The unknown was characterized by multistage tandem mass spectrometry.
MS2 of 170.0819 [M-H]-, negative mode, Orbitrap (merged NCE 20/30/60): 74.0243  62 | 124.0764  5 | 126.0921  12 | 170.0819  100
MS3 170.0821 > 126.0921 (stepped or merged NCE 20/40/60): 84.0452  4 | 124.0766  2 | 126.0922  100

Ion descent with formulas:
C8H12NO3- -(CO2)-> C7H12NO-
FORMULA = C8H13NO3
SMILES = O=C(O)CNC(=O)C1CCCC1
